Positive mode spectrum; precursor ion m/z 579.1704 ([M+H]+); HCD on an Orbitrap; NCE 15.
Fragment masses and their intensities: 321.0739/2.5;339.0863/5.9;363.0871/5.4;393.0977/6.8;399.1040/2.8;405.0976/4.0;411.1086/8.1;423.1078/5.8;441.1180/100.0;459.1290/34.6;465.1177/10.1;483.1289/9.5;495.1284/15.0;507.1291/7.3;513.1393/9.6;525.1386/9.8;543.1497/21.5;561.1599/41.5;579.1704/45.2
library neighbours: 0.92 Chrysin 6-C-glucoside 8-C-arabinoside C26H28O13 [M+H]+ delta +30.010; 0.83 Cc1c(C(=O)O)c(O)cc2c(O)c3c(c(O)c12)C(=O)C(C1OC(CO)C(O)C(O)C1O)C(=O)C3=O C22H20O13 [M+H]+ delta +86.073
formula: C27H30O14
rdbe: 13
class: Phenylpropanoids and polyketides > Flavonoids > Flavonoid glycosides
np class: Shikimates and Phenylpropanoids > Flavonoids
groups: phenol, alcohol, benzene ring
smiles: O=c1cc(-c2ccccc2)oc2c(C3OC(CO)C(O)C(O)C3O)c(O)c(C3OC(CO)C(O)C(O)C3O)c(O)c12
name: chrisin-6,8-C-glycoside
